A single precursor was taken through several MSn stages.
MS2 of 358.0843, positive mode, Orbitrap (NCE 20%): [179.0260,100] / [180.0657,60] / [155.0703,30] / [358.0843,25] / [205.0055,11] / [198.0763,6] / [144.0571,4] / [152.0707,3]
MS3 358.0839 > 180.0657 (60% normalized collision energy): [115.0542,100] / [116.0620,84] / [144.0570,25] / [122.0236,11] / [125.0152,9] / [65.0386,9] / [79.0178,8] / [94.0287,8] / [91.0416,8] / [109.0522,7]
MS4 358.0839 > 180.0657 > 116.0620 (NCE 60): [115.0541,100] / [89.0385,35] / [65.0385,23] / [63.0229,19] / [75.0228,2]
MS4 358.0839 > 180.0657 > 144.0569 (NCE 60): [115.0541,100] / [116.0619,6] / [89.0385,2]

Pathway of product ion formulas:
C19H17ClNO4+ -(C10H7ClO)-> C9H10NO3+ -(H2NO3)-> C9H8+
State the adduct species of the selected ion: [M+H]+. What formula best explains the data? C19H16ClNO4. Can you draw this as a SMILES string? C(=O)(Nc1cc(OC)cc(OC)c1)c1ccc(-c2ccc(Cl)cc2)o1.
